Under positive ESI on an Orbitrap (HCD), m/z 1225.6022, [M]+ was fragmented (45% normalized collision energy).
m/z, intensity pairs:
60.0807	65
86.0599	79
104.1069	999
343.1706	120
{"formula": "C63H85N8O17+", "class": "Carboxylic acids and derivatives", "smiles": "CCCCCOc1ccc(-c2ccc(-c3ccc(C(=O)NC4CC(O)C(OCC[N+](C)(C)C)NC(=O)C5C(O)C(C)CN5C(=O)C(C(C)O)NC(=O)C(C(O)C(O)c5ccc(O)cc5)NC(=O)C5CC(O)CN5C(=O)C(C(C)O)NC4=O)cc3)cc2)cc1", "name": "Rezafungin"}
